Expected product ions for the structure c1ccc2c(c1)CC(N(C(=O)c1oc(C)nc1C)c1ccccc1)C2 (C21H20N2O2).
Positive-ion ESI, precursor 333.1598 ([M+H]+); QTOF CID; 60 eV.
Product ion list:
<masses>98.0606 115.0547 117.0705 130.0656 91.0548 103.0547 77.0395 106.0657</masses>
<heights>1.000 0.986 0.693 0.448 0.443 0.271 0.164 0.150</heights>
Collision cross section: 181.7
